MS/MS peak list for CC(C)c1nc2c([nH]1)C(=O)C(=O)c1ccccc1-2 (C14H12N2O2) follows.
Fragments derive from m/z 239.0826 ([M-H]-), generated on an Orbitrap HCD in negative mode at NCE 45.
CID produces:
210.0428=9 C12H6N2O2-
223.0504=100 C13H7N2O2-
224.0583=39 C13H8N2O2-
239.0817=42 C14H11N2O2-
